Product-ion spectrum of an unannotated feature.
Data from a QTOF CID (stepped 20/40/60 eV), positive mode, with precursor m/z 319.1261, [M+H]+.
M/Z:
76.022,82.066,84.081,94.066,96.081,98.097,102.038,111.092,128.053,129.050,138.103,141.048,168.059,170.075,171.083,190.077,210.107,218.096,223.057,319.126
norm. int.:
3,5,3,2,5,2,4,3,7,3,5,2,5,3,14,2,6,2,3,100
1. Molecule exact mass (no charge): 318.1184
2. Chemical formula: C12H22N4O2S2
3. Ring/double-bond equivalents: 4
4. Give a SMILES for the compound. CC(C)c1nsc(N2CCCC(CNS(C)(=O)=O)C2)n1
